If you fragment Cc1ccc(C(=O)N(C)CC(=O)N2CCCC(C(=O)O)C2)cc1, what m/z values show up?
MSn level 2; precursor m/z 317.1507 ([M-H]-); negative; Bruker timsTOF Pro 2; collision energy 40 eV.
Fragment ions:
128.072:100[C6H10NO2-] 160.077:36[C10H10NO-] 166.075:35[C8H10N2O2-] 91.055:16[C7H7-] 145.054:12[C9H7NO-] 162.092:9[C10H12NO-] 181.097:7[C9H13N2O2-] 147.068:6
Collision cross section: 178.0
